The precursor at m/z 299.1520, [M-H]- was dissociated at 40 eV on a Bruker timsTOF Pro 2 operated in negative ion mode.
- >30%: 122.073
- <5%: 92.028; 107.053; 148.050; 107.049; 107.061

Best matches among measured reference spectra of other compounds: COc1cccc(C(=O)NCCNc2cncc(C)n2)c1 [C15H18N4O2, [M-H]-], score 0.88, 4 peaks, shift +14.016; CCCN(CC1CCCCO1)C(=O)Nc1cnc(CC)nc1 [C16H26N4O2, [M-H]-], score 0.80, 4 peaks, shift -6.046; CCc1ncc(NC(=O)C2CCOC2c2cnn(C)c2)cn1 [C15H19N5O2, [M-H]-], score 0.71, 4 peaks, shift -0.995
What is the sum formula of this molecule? C16H20N4O2
Any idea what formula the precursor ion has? C16H19N4O2-
Write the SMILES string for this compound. COc1cccc(C(=O)NCCNc2nc(C)cnc2C)c1
